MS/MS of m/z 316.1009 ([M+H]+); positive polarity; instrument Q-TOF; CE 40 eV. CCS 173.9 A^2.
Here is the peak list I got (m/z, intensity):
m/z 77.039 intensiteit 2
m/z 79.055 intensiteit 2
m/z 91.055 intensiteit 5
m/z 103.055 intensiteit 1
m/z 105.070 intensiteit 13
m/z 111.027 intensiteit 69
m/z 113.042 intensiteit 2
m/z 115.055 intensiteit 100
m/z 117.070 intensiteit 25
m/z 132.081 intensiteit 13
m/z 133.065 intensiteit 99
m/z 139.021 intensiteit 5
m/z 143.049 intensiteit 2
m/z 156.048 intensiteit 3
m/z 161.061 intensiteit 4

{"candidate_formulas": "C11H23Cl2N3OS (-0.8 ppm), C17H17NO3S (+2.3 ppm), C13H16F2N3O2P (-3.8 ppm), C11H19F2NO5S (-5.0 ppm), C11H20Cl2FN3O2 (+6.2 ppm); 50 CHNOPSFCl formulas within 10 ppm", "formula": "C17H17NO3S", "precursor_ion": "C17H18NO3S+", "fragments": "139.021 C7H7OS+, 133.065 C9H9O+, 132.081 C9H10N+, 117.070 C9H9+, 115.055 C9H7+, 111.027 C6H7S+, 105.070 C8H9+, 91.055 C7H7+", "groups": "carboxylic acid; amide; benzene ring; thiophene", "smiles": "Cc1ccc(CC(=O)NC2CC(C(=O)O)c3ccccc32)s1"}
